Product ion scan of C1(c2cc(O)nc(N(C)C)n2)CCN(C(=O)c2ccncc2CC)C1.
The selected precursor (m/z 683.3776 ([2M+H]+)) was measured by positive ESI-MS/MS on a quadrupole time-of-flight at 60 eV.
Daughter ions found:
- MODERATE, 5-30%: 134.0608 [C8H8NO+]
- MAJOR, 30-100%: 342.1926 [C18H24N5O2+]
